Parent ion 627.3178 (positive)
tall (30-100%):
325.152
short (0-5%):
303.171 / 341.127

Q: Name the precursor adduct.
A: [2M+Na]+
Q: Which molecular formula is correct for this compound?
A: C17H22N2O3
Q: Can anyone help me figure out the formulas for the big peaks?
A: 325.152 C17H22N2NaO3+
Q: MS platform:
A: Bruker timsTOF Pro 2
Q: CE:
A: 40 eV
Q: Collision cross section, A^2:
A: 293.8
